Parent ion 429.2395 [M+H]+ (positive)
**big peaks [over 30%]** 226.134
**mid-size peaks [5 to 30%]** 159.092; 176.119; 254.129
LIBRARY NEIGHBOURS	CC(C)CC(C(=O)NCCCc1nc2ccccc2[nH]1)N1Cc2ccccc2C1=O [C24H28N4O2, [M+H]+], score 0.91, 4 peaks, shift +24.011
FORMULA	C25H28N6O
PRECURSOR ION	C25H29N6O+
RDBE	15
CLASS	Organic acids and derivatives > Carboxylic acids and derivatives > Amino acids, peptides, and analogues
SMILES	Cc1cc(C)nc(NC(Cc2ccccc2)C(=O)NCCc2nc3ccccc3n2C)n1
INSTRUMENT	Orbitrap ID-X
COLLISION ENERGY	NCE 30%
